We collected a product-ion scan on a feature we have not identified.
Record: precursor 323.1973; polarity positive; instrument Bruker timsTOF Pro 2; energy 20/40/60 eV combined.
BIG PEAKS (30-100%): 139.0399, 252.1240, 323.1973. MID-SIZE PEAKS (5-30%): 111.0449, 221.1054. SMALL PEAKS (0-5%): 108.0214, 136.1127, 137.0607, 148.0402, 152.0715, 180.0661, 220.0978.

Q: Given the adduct [M+H]+, what is the neutral mass? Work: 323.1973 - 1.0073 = 322.1900 Da.
A 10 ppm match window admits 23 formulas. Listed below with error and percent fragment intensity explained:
C17H26N2O4 +2.4 ppm, 100%
C15H28F2N2OS +3.0 ppm, 85%
C12H27ClN6O2 +5.0 ppm, 79%
C11H27N6O3P +5.6 ppm, 71%
C10H23FN8O3 +7.2 ppm, 75%
C15H28F2N2OS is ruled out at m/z 111.0449, a fragment that C17H26N2O4 explains as C6H7O2+.
Looks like C17H26N2O4 is the answer: fragments fit, +2.4 ppm, RDBE 6.
Fragment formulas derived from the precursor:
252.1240 C13H18NO4+, loss of pyrrolidine (C4H9N)
220.0978 C12H14NO3+, loss of C5H13NO
139.0399 C7H7O3+, loss of C10H20N2O
111.0449 C6H7O2+, loss of C11H20N2O2
Annotated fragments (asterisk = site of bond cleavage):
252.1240 *CC1CC(OC)CN1C(=O)c1ccc(COC)o1
139.0399 *C(=O)c1ccc(COC)o1
111.0449 *c1ccc(COC)o1
We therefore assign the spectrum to COCc1ccc(C(=O)N2CC(OC)CC2CN2CCCC2)o1, a compound of formula C17H26N2O4.
